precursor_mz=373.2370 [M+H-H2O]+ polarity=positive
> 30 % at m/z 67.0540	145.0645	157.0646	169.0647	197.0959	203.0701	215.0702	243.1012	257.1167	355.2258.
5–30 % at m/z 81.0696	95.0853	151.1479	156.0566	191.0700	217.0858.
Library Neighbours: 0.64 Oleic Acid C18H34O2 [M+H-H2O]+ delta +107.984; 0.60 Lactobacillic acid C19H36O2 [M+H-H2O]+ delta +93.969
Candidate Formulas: C23H34O5 (-0.9 ppm), C16H34N6O3S (-2.6 ppm), C16H31FN6O4 (+3.1 ppm); 17 CHNOPSFCl formulas within 5 ppm
Formula: C23H34O5
Fragments: 355.2258 C23H31O3+, 257.1167 C16H17O3+, 243.1012 C15H15O3+, 215.0702 C13H11O3+, 203.0701 C12H11O3+, 157.0646 C11H9O+, 145.0645 C10H9O+, 67.0540 C5H7+
Neutral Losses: H2O (water) to 355.2258
Smiles: CCCCCC(O)CCC1C(O)CC2Cc3c(cccc3OCC(=O)O)CC21
Name: Treprostinil
Instrument: Orbitrap ID-X
Collision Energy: NCE 15/20/60 merged
